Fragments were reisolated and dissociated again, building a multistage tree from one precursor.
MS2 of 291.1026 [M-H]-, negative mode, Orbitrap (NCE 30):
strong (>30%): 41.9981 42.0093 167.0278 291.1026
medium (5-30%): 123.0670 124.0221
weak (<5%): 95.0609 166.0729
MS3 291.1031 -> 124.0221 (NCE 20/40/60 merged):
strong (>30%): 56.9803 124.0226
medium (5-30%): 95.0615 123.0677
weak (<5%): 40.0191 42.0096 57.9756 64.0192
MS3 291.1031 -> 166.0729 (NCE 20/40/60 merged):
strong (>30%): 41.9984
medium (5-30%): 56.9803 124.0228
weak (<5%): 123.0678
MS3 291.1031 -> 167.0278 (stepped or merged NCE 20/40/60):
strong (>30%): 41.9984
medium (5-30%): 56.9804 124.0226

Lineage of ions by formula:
C12H15N6OS- -(C6H9N5O)-> C6H6NS-
C12H15N6OS- -(C6H7NS)-> C6H8N5O-
C12H15N6OS- -(C5H8N4)-> C7H7N2OS-
Formula: C12H16N6OS
Propose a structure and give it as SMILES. C1(c2nc(C(=O)NC(c3nn[nH]n3)C(C)C)cs2)CC1
